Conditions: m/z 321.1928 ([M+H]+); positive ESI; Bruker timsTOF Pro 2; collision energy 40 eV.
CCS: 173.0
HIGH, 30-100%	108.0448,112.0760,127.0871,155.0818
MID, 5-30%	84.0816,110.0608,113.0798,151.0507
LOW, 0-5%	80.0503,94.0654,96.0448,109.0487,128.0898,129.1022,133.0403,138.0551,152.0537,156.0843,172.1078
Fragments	172.1078 C7H14N3O2+; 155.0818 C7H11N2O2+; 151.0507 C7H7N2O2+; 127.0871 C6H11N2O+; 112.0760 C6H10NO+; 110.0608 C6H8NO+; 108.0448 C6H6NO+; 84.0816 C5H10N+
Formula	C16H24N4O3
Rdbe	7
Smiles	CC(C)Oc1ccc(CNC(=O)N2CCC(C(N)=O)CC2)cn1
